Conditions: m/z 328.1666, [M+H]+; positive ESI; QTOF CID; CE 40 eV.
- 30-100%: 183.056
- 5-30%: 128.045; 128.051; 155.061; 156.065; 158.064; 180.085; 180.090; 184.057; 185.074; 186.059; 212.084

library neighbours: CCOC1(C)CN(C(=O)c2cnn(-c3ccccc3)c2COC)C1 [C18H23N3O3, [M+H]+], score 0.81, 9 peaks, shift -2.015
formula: C18H21N3O3
smiles: CCC(CC)(CNC(=O)c1cncnc1-c1ccccc1)C(=O)O
